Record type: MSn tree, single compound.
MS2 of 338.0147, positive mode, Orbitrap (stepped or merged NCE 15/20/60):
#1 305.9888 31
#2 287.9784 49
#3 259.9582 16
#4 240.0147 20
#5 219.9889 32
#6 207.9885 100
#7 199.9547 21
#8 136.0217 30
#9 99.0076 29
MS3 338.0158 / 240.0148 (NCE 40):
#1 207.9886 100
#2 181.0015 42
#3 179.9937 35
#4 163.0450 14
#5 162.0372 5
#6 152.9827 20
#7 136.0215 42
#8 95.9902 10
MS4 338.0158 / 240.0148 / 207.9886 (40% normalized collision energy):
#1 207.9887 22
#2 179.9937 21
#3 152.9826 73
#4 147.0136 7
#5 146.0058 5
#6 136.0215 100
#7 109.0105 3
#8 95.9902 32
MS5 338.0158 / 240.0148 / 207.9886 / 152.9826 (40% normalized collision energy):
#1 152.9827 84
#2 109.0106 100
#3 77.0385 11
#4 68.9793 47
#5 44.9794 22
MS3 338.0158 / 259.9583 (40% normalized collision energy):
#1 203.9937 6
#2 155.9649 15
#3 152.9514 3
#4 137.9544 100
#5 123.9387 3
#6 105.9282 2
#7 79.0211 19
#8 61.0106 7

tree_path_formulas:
C14H12NO5S2+, minus C4H2O3 gives C10H10NO2S2+, minus CH4O gives C9H6NOS2+, minus C2HNO gives C7H5S2+
C14H12NO5S2+, minus C2H8NO2 gives C12H4O3S2+
- What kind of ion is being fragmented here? [M+H]+
- Elemental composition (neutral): C14H11NO5S2
- Predicted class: Organoheterocyclic compounds / Bi- and oligothiophenes
- Canonical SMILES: COC(=O)c1sc(-c2cccs2)cc1NC(=O)C=CC(=O)O
